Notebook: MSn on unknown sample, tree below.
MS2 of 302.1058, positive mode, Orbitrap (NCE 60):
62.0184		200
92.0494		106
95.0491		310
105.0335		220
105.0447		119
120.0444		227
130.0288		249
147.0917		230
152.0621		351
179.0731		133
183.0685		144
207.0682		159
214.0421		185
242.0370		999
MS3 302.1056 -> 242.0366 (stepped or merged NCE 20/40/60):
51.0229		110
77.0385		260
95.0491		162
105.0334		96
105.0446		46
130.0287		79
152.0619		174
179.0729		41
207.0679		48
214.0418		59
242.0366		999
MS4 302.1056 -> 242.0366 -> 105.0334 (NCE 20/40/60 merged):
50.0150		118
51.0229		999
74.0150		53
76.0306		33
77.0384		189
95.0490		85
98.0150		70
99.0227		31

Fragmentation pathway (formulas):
C16H17ClN3O+ -(C2H8N2)-> C14H9ClNO+ -(C7H4ClN)-> C7H5O+
Ion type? [M+H]+. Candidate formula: C16H16ClN3O. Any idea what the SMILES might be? CN1C(=O)c2ccccc2NC(c2ccccc2Cl)N1C.
